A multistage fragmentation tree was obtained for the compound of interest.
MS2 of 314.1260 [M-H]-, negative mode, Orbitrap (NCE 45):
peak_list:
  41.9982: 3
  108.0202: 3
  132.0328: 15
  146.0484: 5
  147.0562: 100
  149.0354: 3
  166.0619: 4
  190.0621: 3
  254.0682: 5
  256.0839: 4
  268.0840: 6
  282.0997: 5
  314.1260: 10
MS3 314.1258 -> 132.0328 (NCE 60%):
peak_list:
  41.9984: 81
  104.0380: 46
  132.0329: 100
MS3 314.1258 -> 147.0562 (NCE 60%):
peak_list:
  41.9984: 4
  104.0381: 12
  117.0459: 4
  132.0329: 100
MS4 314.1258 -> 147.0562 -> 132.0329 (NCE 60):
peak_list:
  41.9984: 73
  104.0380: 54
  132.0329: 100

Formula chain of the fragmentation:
C15H16N5O3- -(C8H12N3O2)-> C7H4N2O-
C15H16N5O3- -(C7H9N3O2)-> C8H7N2O- -(CH3)-> C7H4N2O-
- Formula: C15H17N5O3
- Annotation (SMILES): COCCn1ccc(NC(=O)c2ccc3c(c2)[nH]c(=O)n3C)n1
